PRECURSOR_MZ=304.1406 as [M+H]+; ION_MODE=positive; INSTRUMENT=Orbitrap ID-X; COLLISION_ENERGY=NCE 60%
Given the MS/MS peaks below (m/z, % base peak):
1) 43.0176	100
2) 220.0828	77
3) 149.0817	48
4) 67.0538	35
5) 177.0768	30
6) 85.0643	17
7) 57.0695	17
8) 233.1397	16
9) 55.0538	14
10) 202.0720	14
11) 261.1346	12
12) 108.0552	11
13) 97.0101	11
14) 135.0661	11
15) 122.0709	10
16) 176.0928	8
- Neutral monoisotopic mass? 303.1331
- Fragment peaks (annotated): 220.0828 C9H10N5O2+, 85.0643 C5H9O+, 67.0538 C5H7+, 57.0695 C4H9+, 43.0176 C2H3O+
- Determine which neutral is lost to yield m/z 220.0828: C5H8O
- Based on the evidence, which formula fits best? C14H17N5O3
- Rings/DBs: 9
- Assigned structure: Cc1cn2c3c(=O)[nH]c(=O)n(C)c3nc2n1CC1CCCO1
